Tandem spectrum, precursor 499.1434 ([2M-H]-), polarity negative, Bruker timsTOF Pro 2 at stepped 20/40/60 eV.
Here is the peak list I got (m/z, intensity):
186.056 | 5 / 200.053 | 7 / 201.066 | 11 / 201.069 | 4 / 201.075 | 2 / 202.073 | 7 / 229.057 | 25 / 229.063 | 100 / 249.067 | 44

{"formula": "C12H11FN2O3", "precursor_ion": "C24H21F2N4O6-", "fragments": "201.066 C11H9N2O2-; 186.056 C11H8NO2-", "smiles": "O=C1COc2ccc(C(=O)NC3CC3F)cc2N1"}
